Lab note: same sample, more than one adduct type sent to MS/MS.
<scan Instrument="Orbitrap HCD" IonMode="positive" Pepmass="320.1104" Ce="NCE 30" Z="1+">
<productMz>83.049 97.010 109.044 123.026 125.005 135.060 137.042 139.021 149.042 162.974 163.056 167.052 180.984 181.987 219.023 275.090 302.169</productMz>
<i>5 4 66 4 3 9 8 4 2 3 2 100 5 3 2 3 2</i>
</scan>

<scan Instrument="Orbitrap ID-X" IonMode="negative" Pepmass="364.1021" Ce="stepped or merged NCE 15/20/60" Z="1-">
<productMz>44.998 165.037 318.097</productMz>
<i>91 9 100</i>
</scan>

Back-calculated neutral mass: 319.1031 from 320.1104 as [M+H]+, 319.1039 from 364.1021 as [M+HCOO]-.
FORMULA	C17H18FNO2S
FRAGMENTS	from the [M+H]+ precursor, 167.052 C9H11OS+, 137.042 C8H9S+, 123.026 C7H7S+, 109.044 C7H6F+, 83.049 C5H7O+
SMILES	c1(C2(C(=O)NCc3ccc(F)cc3)CCOCC2)cccs1
